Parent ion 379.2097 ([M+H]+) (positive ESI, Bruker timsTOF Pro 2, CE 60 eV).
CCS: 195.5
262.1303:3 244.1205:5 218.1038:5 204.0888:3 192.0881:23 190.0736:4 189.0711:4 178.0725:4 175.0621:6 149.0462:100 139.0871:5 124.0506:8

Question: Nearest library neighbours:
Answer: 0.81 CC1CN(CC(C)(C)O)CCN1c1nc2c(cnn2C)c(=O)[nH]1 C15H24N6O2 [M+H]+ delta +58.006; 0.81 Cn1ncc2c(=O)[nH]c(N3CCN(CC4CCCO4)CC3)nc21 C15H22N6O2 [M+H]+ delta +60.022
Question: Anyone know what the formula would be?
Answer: C17H26N6O4
Question: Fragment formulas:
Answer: 192.0881 C8H10N5O+; 175.0621 C8H7N4O+; 149.0462 C6H5N4O+
Question: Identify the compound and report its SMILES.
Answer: C1COC(C)(CNC(=O)COC(C)C)CN1c1nc2c(cnn2C)c(=O)[nH]1
